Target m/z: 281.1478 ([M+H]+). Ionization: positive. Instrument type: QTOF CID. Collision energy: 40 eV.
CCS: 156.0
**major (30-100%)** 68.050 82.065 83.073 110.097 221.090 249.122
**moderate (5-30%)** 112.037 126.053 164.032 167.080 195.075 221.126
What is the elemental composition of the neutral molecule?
C12H19F3N2O2
Any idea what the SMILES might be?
N1(C2CCN(CC(F)(F)F)C2=O)CCCC(OC)C1
